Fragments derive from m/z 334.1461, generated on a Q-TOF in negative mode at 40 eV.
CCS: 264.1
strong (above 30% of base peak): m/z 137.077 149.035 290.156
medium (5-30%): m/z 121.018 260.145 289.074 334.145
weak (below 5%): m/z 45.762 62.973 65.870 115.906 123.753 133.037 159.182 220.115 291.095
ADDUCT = [M-H]-
CANDIDATE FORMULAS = C18H22FNO4 (+0.3 ppm), C19H18FN5 (-3.7 ppm), C11H19F2N7O3 (+4.9 ppm), C16H21F4NO2 (+7.6 ppm); 41 CHNOPSFCl formulas within 10 ppm
FORMULA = C18H22FNO4
FRAGMENTS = 290.156 C17H21FNO2-; 260.145 C16H19FNO-; 137.077 C9H10F-
RDBE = 8
GROUPS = carboxylic acid, amide, benzene ring, pyrrolidine, aryl fluoride
SMILES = CC(C)(C(=O)N1CC2COCCC2(C(=O)O)C1)c1ccc(F)cc1
